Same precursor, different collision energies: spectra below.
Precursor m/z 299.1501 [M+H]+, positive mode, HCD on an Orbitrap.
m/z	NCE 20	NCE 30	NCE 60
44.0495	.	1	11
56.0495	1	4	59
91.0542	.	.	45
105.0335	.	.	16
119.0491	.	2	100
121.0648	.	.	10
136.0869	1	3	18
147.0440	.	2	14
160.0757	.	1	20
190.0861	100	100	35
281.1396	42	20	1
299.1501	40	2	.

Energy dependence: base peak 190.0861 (C11H12NO2+) at low CE -> 119.0491 (C8H7O+) at high CE.
Which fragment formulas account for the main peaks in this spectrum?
281.1396 C16H17N4O+; 190.0861 C11H12NO2+; 160.0757 C10H10NO+; 147.0440 C9H7O2+; 136.0869 C7H10N3+; 119.0491 C8H7O+; 105.0335 C7H5O+; 91.0542 C7H7+
Which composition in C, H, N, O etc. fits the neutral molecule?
C16H18N4O2
SMILES:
Cc1cnc(NCCN2Cc3ccccc3OCC2=O)nc1
